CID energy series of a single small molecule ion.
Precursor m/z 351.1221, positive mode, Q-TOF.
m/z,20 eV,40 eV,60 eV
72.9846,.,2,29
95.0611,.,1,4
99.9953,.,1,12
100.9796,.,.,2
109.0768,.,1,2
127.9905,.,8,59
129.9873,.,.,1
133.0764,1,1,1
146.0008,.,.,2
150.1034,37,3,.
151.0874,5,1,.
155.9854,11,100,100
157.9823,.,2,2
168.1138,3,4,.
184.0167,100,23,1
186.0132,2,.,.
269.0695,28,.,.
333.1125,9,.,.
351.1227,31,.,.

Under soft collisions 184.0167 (C8H7ClNO2+) leads; under hard collisions 155.9854 (C6H3ClNO2+) leads.
Precursor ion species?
[M+H]+
Neutral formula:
C16H19ClN4O3
Which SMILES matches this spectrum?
CCOc1ncc(C(=O)NC2CCOC2c2cnn(C)c2)cc1Cl
